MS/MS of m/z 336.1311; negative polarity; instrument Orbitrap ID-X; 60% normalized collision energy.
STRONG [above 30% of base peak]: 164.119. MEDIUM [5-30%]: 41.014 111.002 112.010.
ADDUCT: [M-H]-
NEUTRAL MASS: 337.1395
FORMULA: C15H23N5S2
GROUPS: tertiary amine, thioether, imidazole
SMILES: Cc1cn2nc(NCC3(N4CCSCC4)CCCC3)sc2n1
